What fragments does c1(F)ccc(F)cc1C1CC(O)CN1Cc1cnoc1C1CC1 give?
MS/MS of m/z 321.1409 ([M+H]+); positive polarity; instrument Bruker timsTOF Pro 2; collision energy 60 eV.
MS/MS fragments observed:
abundant (over 30%):
69.0339, 80.0134, 127.0356, 145.0454, 164.0437
less abundant (5 to 30%):
77.0389, 115.0547, 165.0506
Ion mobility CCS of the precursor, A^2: 169.8
